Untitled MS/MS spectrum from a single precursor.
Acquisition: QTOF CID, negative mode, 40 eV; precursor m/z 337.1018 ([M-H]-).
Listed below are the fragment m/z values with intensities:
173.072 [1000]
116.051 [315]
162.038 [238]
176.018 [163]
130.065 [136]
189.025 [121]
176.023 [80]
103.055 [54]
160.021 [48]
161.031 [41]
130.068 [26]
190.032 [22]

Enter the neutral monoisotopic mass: 338.1089
Which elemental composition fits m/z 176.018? C9H6NOS-
So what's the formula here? C19H18N2O2S
What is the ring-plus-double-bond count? 12
Annotated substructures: amide; benzene ring; thiazole
Can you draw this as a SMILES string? c1cccc(CNC(=O)Cn2cc(-c3ccccc3)sc2=O)c1C
